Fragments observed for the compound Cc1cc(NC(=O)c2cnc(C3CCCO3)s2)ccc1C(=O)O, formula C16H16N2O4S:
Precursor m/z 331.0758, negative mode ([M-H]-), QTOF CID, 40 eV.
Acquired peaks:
**ABUNDANT [> 30 %]** 132.045 [C8H6NO-]
**LESS ABUNDANT [5–30 %]** 154.033 [C7H8NOS-] 176.035 [C9H6NO3-]
